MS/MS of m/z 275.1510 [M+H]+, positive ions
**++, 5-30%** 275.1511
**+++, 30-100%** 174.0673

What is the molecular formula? C14H18N4O2. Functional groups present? amide; morpholine; pyrazole; pyrimidine. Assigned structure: Cc1cc(C)n2ncc(C(=O)N3CCOCC3C)c2n1. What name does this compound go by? 4-{5,7-dimethylpyrazolo[1,5-a]pyrimidine-3-carbonyl}-3-methylmorpholine. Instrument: Bruker timsTOF Pro 2. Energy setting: 20 eV. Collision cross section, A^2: 160.7.
